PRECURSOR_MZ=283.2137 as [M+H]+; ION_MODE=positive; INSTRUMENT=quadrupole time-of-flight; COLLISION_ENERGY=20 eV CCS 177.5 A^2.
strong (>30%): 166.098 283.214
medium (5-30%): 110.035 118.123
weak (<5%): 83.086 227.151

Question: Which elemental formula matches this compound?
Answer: C14H26N4O2
Question: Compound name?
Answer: 3-[(2S)-1-hydroxy-3,3-dimethylbutan-2-yl]-1-[1-(2-methylpropyl)-1H-pyrazol-4-yl]urea
Question: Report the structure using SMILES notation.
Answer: CC(C)(C)C(CO)NC(=O)Nc1cnn(CC(C)C)c1
